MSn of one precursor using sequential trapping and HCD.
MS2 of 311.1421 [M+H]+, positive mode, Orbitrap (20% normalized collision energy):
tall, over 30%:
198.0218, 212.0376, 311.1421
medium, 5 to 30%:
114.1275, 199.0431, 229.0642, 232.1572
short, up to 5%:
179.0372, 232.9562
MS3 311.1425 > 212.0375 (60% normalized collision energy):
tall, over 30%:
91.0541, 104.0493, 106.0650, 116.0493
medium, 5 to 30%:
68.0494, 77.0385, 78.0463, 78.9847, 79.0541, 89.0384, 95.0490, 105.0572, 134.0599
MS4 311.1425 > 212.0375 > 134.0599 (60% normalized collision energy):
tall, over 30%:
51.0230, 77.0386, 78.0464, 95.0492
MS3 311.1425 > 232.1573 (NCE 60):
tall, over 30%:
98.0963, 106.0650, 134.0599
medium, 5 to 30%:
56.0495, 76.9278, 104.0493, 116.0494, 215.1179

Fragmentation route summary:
C15H23N2O3S+ -(C6H13N)-> C9H10NO3S+
Formula	C15H22N2O3S
Smiles	CC(C(=O)N(C)C1CCCCC1)S(=O)(=O)c1ccccn1
